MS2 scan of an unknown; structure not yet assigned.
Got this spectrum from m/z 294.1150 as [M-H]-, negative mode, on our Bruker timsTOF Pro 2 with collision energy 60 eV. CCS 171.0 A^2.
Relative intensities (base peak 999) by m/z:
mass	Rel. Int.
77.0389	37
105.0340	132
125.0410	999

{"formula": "C15H18FNO4", "smiles": "Cc1ccc(F)c(OCC(=O)N2CCC(C(=O)O)CC2)c1"}
